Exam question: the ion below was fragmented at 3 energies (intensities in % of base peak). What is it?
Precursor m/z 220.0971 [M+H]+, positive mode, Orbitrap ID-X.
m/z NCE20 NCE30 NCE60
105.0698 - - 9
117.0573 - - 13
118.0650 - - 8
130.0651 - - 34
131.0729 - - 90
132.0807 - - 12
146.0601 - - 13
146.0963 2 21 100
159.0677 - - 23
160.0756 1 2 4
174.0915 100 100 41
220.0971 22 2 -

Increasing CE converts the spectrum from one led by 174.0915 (C11H12NO+) to one led by 146.0963 (C10H12N+).
Top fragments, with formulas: 174.0915 C11H12NO+; 159.0677 C10H9NO+; 146.0963 C10H12N+; 146.0601 C9H8NO+; 132.0807 C9H10N+; 131.0729 C9H9N+; 130.0651 C9H8N+; 117.0573 C8H7N+. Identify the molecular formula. C12H13NO3. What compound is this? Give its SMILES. CN1C(=O)CC(C)(C(=O)O)c2ccccc21.
